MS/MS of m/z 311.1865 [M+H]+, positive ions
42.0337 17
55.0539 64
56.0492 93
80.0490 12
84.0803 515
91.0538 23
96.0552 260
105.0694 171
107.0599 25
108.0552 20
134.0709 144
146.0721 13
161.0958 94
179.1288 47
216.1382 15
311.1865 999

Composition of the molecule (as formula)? C18H22N4O. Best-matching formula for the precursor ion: C18H23N4O+. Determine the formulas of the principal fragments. 179.1288 C9H15N4+; 161.0958 C11H13O+; 134.0709 C7H8N3+; 105.0694 C8H9+; 96.0552 C4H6N3+; 84.0803 C5H10N+; 56.0492 C3H6N+; 55.0539 C4H7+. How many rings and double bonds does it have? 10. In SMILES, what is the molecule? c1cccc(CCC(=O)N2CCC(Nc3ccncn3)CC2)c1. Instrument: Orbitrap ID-X. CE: NCE 20/30/45/60 merged.
